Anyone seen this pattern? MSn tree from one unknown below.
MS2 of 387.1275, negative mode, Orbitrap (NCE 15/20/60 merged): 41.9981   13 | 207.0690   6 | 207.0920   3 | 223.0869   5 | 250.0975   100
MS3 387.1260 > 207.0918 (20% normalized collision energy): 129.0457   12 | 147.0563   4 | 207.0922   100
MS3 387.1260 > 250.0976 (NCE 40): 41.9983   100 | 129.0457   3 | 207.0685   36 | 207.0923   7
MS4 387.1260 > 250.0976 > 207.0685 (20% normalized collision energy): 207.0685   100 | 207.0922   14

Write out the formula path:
C22H16FN4O2- -(C8H5FN2O2)-> C14H11N2-
C22H16FN4O2- -(C7H4FNO)-> C15H12N3O- -(CH3N2)-> C14H9NO-
{"adduct": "[M-H]-", "formula": "C22H17FN4O2", "smiles": "O=C(Nc1ccccc1F)NC1N=C(c2ccccc2)c2ccccc2NC1=O"}
